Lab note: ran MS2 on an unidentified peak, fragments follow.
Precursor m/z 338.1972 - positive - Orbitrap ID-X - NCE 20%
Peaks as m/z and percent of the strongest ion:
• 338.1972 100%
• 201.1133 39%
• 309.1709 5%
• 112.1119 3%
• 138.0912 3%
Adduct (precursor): [M+H]+
Q: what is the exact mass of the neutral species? 337.1903
What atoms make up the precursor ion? C19H24N5O+
Which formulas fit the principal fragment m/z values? 309.1709 C18H21N4O+, 201.1133 C11H13N4+
Annotation, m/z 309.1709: C18H21N4O+
Neutral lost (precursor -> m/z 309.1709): CH3N
Identify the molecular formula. C19H23N5O
Hydrogen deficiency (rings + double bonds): 11
Substructures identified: amide, secondary amine, benzene ring, piperidine
Proposed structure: O=C(C1CC12CCNCC2)N1CCn2c(nnc2-c2ccccc2)C1
